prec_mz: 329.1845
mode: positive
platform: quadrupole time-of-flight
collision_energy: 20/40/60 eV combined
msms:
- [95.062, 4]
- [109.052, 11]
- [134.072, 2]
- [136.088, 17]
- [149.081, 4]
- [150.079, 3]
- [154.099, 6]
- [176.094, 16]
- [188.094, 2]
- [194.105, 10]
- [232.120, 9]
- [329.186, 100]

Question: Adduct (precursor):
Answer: [M+H]+
Question: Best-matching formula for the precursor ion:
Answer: C15H21N8O+
Question: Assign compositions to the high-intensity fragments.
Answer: 232.120 C11H14N5O+; 194.105 C8H12N5O+; 176.094 C8H10N5+; 154.099 C7H12N3O+; 136.088 C7H10N3+
Question: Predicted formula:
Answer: C15H20N8O
Question: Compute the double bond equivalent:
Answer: 10
Question: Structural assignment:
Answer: O1CCN(c2cc(C)nc3ncnn23)CC1Cn1nc(C)nc1C
